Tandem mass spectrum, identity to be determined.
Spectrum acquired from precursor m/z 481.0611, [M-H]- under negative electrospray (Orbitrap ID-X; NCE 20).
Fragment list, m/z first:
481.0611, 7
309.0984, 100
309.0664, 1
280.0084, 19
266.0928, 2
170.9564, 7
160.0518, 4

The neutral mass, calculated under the [M-H]- assumption, is 481.0611 + 1.0073 = 482.0684 Da.
Allowing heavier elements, C21H19BrN6O3 fits at -3.8 ppm (RDBE 15).
Explained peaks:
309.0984 C16H13N4O3-, loss of C5H5BrN2
280.0084 C11H11BrN3O-, loss of C10H7N3O2
170.9564 C5H4BrN2-, loss of C16H14N4O3
160.0518 C8H6N3O-, loss of C13H12BrN3O2
Which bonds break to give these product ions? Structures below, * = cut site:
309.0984 *C(=O)C1CC2CC2N1C(=O)Cn1nc(C(N)=O)c2ccccc21
280.0084 *N1C(C(=O)Nc2cccc(Br)n2)CC2CC21
170.9564 *Nc1cccc(Br)n1
160.0518 *n1nc(C(N)=O)c2ccccc21
Everything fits Complement factor D-IN-1, C21H19BrN6O3, SMILES c1ccc2c(C(N)=O)nn(CC(=O)N3C(C(=O)Nc4cccc(Br)n4)CC4CC43)c2c1.
